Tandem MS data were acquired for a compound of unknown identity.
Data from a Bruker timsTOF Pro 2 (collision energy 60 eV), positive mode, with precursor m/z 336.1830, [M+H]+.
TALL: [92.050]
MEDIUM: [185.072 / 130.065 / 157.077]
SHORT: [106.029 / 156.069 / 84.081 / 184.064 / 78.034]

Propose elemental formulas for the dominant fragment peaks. 185.072 C11H9N2O+, 157.077 C10H9N2+, 106.029 C6H4NO+, 92.050 C6H6N+. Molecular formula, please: C19H21N5O. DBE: 12. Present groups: amide; pyridine; pyrrolidine; pyrazole. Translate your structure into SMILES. O=C(c1cccn1Cc1cccnc1)N1CCCC1Cn1cccn1. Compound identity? 3-[(2-{2-[(1H-pyrazol-1-yl)methyl]pyrrolidine-1-carbonyl}-1H-pyrrol-1-yl)methyl]pyridine.
